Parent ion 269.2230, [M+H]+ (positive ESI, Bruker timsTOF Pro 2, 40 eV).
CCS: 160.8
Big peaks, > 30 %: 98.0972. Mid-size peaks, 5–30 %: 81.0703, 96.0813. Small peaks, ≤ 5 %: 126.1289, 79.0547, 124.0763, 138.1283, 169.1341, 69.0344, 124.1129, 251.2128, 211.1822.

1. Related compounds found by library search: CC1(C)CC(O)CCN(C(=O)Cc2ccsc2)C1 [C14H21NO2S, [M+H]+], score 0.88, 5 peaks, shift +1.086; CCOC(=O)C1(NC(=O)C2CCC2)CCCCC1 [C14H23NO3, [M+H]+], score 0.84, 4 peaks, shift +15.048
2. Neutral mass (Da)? 268.2151
3. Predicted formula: C15H28N2O2
4. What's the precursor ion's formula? C15H29N2O2+
5. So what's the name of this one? rac-ethyl({1-[(2R,3S)-2-ethyloxolane-3-carbonyl]piperidin-4-yl}methyl)amine
6. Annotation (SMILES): CCNCC1CCN(C(=O)C2CCOC2CC)CC1
